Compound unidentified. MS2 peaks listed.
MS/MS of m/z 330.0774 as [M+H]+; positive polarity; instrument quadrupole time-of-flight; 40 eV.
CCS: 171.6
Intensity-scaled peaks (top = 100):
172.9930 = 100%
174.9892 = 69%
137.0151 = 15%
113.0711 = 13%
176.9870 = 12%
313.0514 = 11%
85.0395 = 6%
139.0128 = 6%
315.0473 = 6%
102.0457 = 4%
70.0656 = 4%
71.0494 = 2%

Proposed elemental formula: C14H17Cl2N3O2
Identify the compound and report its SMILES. CC(C(=O)NC1CCN(C(N)=O)C1)c1ccc(Cl)c(Cl)c1
